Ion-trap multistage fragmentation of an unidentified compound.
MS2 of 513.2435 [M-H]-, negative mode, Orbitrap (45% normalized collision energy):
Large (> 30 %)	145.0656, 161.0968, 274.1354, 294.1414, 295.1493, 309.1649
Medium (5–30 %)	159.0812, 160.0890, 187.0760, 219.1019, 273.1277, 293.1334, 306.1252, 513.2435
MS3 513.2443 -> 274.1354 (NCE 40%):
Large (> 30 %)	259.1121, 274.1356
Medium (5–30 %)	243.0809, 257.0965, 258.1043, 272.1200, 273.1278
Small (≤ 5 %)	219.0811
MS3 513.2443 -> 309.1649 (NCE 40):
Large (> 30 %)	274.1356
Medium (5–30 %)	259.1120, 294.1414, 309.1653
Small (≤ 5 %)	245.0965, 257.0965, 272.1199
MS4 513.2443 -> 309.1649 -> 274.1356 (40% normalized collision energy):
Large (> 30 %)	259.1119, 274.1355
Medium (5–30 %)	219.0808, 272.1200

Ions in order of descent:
C33H34FO4- -(C13H16FO3)-> C20H18O-
C33H34FO4- -(C9H13FO4)-> C24H21-
Candidate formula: C33H35FO4
Propose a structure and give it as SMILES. COc1ccc(F)c(-c2ccc(COc3cccc(C(CC(=O)O)C4CC4)c3)cc2C2=CCCC2(C)C)c1
